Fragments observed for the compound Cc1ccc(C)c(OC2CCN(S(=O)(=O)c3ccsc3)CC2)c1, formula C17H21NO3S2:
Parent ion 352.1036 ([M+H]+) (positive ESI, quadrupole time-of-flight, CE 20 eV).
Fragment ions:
84.082 0.11 "C5H10N+" | 123.082 0.03 "C8H11O+" | 146.958 0.15 "C4H3O2S2+" | 175.984 0.44 "C5H6NO2S2+" | 230.031 0.52 "C9H12NO2S2+"
352.105 1.00 "C17H22NO3S2+"
